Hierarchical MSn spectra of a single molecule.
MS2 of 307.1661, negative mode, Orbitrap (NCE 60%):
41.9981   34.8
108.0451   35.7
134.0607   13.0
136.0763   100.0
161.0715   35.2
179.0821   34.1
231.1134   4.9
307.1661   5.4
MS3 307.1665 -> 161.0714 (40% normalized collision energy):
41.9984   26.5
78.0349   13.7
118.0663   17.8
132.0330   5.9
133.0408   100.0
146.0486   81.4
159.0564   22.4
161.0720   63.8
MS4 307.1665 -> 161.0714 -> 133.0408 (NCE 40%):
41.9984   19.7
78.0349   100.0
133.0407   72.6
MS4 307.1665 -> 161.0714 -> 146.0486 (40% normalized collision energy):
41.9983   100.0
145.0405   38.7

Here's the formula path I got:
C16H23N2O4- -(C7H14O3)-> C9H9N2O- -(C2H4)-> C7H5N2O-
C16H23N2O4- -(C7H14O3)-> C9H9N2O- -(CH3)-> C8H6N2O-
{"adduct": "[M-H]-", "formula": "C16H24N2O4", "smiles": "C(=O)(NC1(CCO)CCOCC1)c1cc(C)c(CC)[nH]c1=O"}
